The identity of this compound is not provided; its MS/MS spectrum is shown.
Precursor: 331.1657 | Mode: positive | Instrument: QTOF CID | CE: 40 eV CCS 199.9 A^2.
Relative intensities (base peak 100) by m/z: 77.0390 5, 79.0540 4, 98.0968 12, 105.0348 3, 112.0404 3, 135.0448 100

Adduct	[M+H]+
Neutral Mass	330.1580
Formula	C18H22N2O4
Groups	amide; lactam; benzene ring
Smiles	O=C1CC(C(=O)NCc2cccc3c2OCO3)CN1C1CCCC1
